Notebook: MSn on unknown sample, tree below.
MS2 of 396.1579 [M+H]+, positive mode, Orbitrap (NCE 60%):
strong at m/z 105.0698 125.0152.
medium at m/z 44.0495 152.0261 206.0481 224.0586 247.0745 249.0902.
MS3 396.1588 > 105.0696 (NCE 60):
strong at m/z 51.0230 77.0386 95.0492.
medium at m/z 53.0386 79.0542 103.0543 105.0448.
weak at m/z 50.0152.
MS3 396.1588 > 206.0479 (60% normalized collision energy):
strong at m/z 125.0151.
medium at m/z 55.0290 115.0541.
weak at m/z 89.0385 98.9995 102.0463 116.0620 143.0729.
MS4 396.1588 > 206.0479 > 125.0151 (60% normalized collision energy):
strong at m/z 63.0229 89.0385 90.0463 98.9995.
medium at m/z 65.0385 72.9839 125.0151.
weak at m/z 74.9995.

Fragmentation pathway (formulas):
C21H23ClN5O+ -(C13H14ClN5O)-> C8H9+
C21H23ClN5O+ -(C11H14N2O)-> C10H9ClN3+ -(C3H3N3)-> C7H6Cl+
1. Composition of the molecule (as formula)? C21H22ClN5O
2. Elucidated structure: n1nc(Cc2ccccc2Cl)n2c1CN(C(=O)NC(C)c1ccccc1)CC2
